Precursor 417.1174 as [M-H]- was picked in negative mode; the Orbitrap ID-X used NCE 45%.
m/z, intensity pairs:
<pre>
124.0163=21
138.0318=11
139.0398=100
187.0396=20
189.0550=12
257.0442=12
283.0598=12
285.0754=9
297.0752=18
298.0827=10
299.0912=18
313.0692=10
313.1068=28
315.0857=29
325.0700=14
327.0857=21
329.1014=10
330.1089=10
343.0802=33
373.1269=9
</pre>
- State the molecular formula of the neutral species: C21H22O9
- So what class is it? Lignans, neolignans and related compounds > Aryltetralin lignans
- Putative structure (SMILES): COc1cc(C2c3cc4c(c(O)c3CC(CO)C2C(=O)O)OCO4)cc(OC)c1O
